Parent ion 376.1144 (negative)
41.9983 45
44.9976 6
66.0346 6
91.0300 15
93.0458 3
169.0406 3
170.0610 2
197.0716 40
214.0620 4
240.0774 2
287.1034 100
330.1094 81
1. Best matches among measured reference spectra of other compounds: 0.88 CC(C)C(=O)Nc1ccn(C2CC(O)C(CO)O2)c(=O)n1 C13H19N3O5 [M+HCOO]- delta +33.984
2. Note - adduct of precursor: [M+HCOO]-
3. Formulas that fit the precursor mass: C12H21F3NO4P (+0.5 ppm), C16H17N3O5 (-1.9 ppm), C15H23FNO2PS (-2.8 ppm); 25 CHNOPSFCl formulas within 5 ppm
4. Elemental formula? C16H17N3O5
5. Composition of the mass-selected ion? C17H18N3O7-
6. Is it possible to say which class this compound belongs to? Pyrimidine nucleosides / Pyrimidine 2-deoxyribonucleosides
7. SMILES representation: O=C(Nc1ccn(C2CC(O)C(CO)O2)c(=O)n1)c1ccccc1
8. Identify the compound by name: N4-Benzoyl-2'-deoxycytidine
9. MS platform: Orbitrap ID-X, MSn scans merged into one pseudo-MS2
10. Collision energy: NCE 15/20/40/60 merged
